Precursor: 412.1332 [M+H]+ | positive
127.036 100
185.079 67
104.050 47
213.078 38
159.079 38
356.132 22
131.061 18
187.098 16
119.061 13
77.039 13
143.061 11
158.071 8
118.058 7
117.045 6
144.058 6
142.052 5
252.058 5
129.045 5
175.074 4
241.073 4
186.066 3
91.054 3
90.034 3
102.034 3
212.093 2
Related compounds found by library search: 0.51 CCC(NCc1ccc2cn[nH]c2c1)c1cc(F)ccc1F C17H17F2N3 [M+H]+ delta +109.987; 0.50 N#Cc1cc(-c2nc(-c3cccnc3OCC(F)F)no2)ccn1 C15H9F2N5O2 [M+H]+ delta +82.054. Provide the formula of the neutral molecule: C19H15F2N7O2. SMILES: O=C(Cc1noc(Cn2nnc(-c3ccccc3)n2)n1)NCc1ccc(F)cc1F. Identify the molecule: N-[(2,4-difluorophenyl)methyl]-2-{5-[(5-phenyl-2H-1,2,3,4-tetrazol-2-yl)methyl]-1,2,4-oxadiazol-3-yl}acetamide. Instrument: Bruker timsTOF Pro 2. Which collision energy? 20/40/60 eV combined. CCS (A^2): 197.3.
